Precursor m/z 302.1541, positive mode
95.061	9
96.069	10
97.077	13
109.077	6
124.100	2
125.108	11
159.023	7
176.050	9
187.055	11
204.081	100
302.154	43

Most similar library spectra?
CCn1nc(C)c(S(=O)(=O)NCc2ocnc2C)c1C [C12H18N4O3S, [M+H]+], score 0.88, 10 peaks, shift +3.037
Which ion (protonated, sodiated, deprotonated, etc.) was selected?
[M+H]+
If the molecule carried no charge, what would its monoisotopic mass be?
301.1460
Provide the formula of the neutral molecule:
C13H23N3O3S
What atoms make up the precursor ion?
C13H24N3O3S+
Single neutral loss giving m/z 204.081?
C6H10O
Can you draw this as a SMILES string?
CCn1nc(C)c(S(=O)(=O)NC2(C)CCOCC2)c1C
Instrument:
Bruker timsTOF Pro 2
Which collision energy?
20/40/60 eV combined
Collision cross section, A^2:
170.2
